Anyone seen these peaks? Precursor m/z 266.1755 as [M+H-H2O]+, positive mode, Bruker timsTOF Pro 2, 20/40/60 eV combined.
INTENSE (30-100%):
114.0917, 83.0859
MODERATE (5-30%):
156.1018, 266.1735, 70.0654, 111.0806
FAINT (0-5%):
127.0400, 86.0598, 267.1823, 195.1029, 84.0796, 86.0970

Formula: C15H25NO4
Smiles: O=C(O)CCN(CC1CCCO1)C(=O)C1CCCCC1
Name: 3-{1-cyclohexyl-N-[(oxolan-2-yl)methyl]formamido}propanoic acid
